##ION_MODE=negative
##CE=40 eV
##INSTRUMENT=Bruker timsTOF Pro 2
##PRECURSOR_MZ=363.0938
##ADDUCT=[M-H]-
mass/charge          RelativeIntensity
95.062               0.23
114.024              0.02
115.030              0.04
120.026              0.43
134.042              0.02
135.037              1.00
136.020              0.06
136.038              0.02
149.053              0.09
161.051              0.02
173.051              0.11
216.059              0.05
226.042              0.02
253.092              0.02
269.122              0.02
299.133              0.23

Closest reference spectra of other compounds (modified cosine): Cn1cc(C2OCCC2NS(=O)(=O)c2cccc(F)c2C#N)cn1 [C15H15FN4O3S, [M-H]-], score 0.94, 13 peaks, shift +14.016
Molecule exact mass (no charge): 364.1005
Elemental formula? C16H17FN4O3S
Annotate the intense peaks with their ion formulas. 120.026 C7H3FN-, 115.030 C7H3N2-
Connectivity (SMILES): O=S(=O)(NC1CCOC1c1cnn(CC)c1)c1cccc(F)c1C#N
